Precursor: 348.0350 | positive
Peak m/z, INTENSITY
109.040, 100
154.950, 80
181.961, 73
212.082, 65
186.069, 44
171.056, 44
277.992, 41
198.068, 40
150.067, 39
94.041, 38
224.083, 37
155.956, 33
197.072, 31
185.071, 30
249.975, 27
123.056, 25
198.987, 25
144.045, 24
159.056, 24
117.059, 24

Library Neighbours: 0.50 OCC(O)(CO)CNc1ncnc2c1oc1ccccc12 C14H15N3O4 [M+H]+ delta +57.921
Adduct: [M+H]+
Formula: C15H14BrN3O2
Fragments: 186.069 C10H8N3O+, 171.056 C10H7N2O+, 154.950 C6H4Br+
Groups: benzene ring; morpholine; pyrimidine; aryl bromide
Smiles: Brc1ccccc1Oc1cc(N2C3COCC2C3)ncn1
Instrument: Bruker timsTOF Pro 2
Collision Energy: 60 eV
Ccs: 167.9
